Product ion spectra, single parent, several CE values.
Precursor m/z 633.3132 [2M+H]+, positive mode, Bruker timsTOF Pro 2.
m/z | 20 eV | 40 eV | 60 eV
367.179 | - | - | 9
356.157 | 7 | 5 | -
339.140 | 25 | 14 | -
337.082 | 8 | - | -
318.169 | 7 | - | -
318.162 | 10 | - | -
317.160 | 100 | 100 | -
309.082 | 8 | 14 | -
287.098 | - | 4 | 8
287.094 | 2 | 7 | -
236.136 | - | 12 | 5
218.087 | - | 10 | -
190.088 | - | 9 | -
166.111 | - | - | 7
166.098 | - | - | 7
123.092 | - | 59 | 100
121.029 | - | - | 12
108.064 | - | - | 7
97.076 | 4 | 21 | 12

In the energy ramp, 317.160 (C16H21N4O3+) starts as the base peak and 123.092 (C7H11N2+) ends as it.
Q: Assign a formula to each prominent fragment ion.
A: 317.160 C16H21N4O3+, 123.092 C7H11N2+, 121.029 C7H5O2+, 97.076 C5H9N2+
Q: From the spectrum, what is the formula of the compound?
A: C16H20N4O3
Q: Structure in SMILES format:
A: Cc1c(C(C)NC(=O)NCc2ccc3c(c2)OCO3)cnn1C
